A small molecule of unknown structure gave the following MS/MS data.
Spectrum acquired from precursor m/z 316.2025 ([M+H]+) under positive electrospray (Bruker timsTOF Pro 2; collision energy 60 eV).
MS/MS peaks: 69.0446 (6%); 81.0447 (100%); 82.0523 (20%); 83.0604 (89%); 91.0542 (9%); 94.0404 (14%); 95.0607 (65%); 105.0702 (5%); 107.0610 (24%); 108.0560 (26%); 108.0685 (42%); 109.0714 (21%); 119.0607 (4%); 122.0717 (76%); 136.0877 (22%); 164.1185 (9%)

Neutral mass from [M+H]+: 316.2025 - 1.0073 = 315.1952 Da.
Of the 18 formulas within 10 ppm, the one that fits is C18H25N3O2 (+1.7 ppm, RDBE 8).
Given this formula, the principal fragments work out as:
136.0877 C7H10N3+, loss of C11H16O2
122.0717 C6H8N3+, loss of C12H18O2
108.0685 C6H8N2+, loss of C12H18NO2
108.0560 C5H6N3+, loss of C13H20O2
107.0610 C6H7N2+, loss of C12H19NO2
95.0607 C5H7N2+, loss of C13H19NO2
83.0604 C4H7N2+, loss of C14H19NO2
82.0523 C4H6N2+, loss of C14H20NO2
81.0447 C4H5N2+, loss of C14H21NO2
Answer: C18H25N3O2, n1cc2n(c1)CCN(CC(O)COc1ccccc1C(C)C)C2
